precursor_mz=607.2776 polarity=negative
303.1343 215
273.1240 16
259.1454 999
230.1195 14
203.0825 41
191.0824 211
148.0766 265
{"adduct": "[2M-H]-", "formula": "C16H20N2O4", "precursor_ion": "C32H39N4O8-", "fragments": "303.1343 C16H19N2O4-, 259.1454 C15H19N2O2-, 203.0825 C11H11N2O2-, 191.0824 C10H11N2O2-, 148.0766 C9H10NO-", "smiles": "CC(=O)NCc1ccc(C(=O)N2CCC(C)(C(=O)O)C2)cc1", "instrument": "Bruker timsTOF Pro 2", "collision_energy": "60 eV", "ccs": "237.2"}
